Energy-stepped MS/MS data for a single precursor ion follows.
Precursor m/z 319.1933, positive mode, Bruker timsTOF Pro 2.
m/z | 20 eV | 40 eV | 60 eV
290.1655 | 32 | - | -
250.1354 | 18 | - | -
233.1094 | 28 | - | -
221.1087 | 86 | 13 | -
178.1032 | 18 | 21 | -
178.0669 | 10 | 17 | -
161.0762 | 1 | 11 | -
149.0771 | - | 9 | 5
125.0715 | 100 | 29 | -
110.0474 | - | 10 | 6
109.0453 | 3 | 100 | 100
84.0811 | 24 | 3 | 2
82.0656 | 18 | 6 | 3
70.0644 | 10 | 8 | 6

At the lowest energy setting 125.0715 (C6H9N2O+) is the base peak; at the highest, 109.0453 (C7H6F+) is.
Adduct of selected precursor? [M+H]+. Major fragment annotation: 290.1655 C16H21FN3O+; 250.1354 C13H17FN3O+; 233.1094 C13H14FN2O+; 221.1087 C12H14FN2O+; 178.1032 C11H13FN+; 178.0669 C10H9FNO+; 161.0762 C11H10F+; 125.0715 C6H9N2O+. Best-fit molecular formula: C17H23FN4O. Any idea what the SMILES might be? NC1CN(C(=O)NC2C3CNCC32)CCC1c1ccc(F)cc1. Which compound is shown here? (3RS,4RS)-3-amino-N-[(1R,5S,6R)-3-azabicyclo[3.1.0]hexan-6-yl]-4-(4-fluorophenyl)piperidine-1-carboxamide.
